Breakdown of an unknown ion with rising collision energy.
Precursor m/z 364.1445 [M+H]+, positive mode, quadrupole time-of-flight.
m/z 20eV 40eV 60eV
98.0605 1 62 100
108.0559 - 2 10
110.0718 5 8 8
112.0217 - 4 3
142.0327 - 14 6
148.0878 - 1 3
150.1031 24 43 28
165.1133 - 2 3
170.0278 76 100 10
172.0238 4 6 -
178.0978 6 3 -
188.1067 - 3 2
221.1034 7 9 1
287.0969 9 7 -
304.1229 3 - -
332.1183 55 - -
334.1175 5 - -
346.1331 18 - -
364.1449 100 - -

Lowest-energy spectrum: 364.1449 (C16H22N5O3S+) on top. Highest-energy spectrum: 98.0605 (C5H8NO+) on top.
FORMULA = C16H21N5O3S
SMILES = COCc1nc(C)c(C(=O)NC2CCCN(c3ccn(C)n3)C2=O)s1
